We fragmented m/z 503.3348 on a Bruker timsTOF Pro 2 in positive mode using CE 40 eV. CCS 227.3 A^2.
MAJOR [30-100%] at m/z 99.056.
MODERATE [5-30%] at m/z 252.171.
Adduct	[2M+H]+
Formula	C13H21N3O2
Precursor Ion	C26H43N6O4+
Smiles	c1conc1CNC(=O)NCC1(CCC)CCC1
Name	1-[(1,2-oxazol-3-yl)methyl]-3-[(1-propylcyclobutyl)methyl]urea
